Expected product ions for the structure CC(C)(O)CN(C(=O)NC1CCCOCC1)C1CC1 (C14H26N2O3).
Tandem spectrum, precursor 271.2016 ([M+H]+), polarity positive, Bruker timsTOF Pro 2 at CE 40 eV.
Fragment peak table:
strong (>30%): 112.113 [C7H14N+]
medium (5-30%): 70.065 [C4H8N+] 81.069 [C6H9+] 95.086 [C7H11+]
weak (<5%): 67.054 [C5H7+] 79.054 [C6H7+] 82.065 [C5H8N+] 93.070 [C7H9+] 97.088 [C6H11N+] 138.092 [C8H12NO+]
Collision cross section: 162.4
